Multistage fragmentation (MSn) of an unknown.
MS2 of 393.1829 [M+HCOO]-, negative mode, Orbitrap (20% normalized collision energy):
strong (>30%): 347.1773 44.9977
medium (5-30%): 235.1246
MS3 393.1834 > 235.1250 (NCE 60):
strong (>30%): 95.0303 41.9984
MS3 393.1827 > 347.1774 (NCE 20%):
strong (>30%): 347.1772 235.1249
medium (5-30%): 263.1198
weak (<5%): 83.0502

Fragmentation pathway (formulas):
C20H26FN2O5- -(C7H10O4)-> C13H16FN2O-
C20H26FN2O5- -(CH2O2)-> C19H24FN2O3-
1. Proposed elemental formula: C19H25FN2O3
2. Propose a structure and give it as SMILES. O=C(NCc1ccc(F)cc1)C1CCN(C(=O)C2(O)CCCC2)CC1
